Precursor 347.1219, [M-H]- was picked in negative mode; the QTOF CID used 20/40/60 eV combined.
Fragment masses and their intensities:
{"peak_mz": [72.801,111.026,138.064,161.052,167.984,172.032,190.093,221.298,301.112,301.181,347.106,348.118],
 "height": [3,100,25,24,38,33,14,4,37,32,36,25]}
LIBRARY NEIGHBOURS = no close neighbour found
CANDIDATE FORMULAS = C18H18F2N2O3 (+1.8 ppm), C12H19F2N6O2P (+4.8 ppm), C23H18F2O (-9.8 ppm); 85 CHNOPSFCl formulas within 10 ppm
FORMULA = C18H18F2N2O3
FRAGMENTS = 301.112 C17H16FNO3-, 161.052 C9H6FN2-, 111.026 C6H4FO-
SMILES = O=C1CCN(CC(O)COc2ccccc2F)c2ccc(F)cc2N1
